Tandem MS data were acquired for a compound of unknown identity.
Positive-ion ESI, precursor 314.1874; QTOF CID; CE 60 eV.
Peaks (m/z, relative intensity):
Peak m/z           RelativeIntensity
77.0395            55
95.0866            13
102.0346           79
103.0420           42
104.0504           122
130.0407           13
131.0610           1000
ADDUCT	[M+H-H2O]+
NEUTRAL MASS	331.1896
PRECURSOR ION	C18H24N3O2+
FORMULA	C18H25N3O3
SMILES	CC(C)(CNC(=O)CNc1ccc(C#N)cc1)C1(O)CCOCC1
NAME	2-[(4-cyanophenyl)amino]-N-[2-(4-hydroxyoxan-4-yl)-2-methylpropyl]acetamide
